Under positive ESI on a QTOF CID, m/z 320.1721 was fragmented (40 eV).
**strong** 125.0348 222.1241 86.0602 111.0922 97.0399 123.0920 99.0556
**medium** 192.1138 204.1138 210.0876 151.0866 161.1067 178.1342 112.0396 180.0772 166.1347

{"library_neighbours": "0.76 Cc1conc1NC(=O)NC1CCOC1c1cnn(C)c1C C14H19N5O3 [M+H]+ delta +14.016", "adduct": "[M+H]+", "formula": "C15H21N5O3", "fragments": "222.1241 C11H16N3O2+; 192.1138 C10H14N3O+; 125.0348 C5H5N2O2+; 123.0920 C7H11N2+; 111.0922 C6H11N2+; 99.0556 C4H7N2O+; 97.0399 C4H5N2O+; 86.0602 C4H8NO+", "smiles": "Cc1cc(NC(=O)NC2CCOC2c2c(C)nn(C)c2C)no1", "name": "3-(5-methyl-1,2-oxazol-3-yl)-1-[(2R,3S)-2-(1,3,5-trimethyl-1H-pyrazol-4-yl)oxolan-3-yl]urea"}
